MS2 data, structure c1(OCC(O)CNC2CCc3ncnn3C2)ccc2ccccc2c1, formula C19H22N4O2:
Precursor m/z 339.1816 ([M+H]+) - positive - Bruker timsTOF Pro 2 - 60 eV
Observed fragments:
**Abundant** 122.0715 [C6H8N3+], 127.0547 [C10H7+], 129.0708 [C10H9+], 96.0558 [C4H6N3+], 155.0861 [C12H11+]
**Less abundant** 128.0612 [C10H8+], 153.0698 [C12H9+], 124.0872 [C6H10N3+], 94.0647 [C6H8N+], 107.0486, 115.0556 [C9H7+], 78.0348, 120.0558 [C6H6N3+], 152.0638 [C12H8+], 144.0562 [C8H6N3+], 165.0716 [C13H9+]
CCS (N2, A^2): 170.5
